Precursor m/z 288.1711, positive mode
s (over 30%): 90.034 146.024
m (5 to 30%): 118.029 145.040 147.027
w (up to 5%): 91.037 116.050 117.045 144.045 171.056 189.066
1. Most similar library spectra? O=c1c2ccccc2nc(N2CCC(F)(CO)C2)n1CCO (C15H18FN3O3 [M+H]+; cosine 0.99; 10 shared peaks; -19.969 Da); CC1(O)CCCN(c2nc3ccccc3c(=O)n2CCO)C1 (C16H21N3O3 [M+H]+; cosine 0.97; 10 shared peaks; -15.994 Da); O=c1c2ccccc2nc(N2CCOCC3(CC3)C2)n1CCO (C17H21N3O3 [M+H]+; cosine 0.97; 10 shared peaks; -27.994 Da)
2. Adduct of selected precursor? [M+H]+
3. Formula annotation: C16H21N3O2
4. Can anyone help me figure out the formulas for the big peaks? 145.040 C8H5N2O+; 117.045 C7H5N2+
5. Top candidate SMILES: CC(CNc1nc2ccccc2c(=O)n1CCO)C1CC1
6. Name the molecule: 2-[(2-cyclopropylpropyl)amino]-3-(2-hydroxyethyl)-3,4-dihydroquinazolin-4-one
7. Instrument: Bruker timsTOF Pro 2
8. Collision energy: 60 eV
9. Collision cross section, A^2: 171.2
